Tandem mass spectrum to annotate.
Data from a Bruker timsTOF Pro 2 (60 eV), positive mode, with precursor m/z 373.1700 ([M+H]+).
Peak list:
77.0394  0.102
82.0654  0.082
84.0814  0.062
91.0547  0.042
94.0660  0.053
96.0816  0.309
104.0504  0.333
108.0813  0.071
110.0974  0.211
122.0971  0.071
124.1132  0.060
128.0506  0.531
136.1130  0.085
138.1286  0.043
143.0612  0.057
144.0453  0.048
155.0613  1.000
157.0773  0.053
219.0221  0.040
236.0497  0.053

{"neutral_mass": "372.1620", "precursor_ion": "C19H25N4O2S+", "fragments": "155.0613 C10H7N2+; 110.0974 C7H12N+; 96.0816 C6H10N+", "diagnostic_ions": "84.0814 = tetrahydropyridinium (piperidine type); 77.0394 = phenyl", "formula": "C19H24N4O2S", "rdbe": "10", "groups": "secondary amine; sulfonamide; benzene ring; piperidine; pyrimidine", "smiles": "O=S(=O)(c1cnc(-c2ccccc2)nc1)N1CCCC2CNCCCC21"}
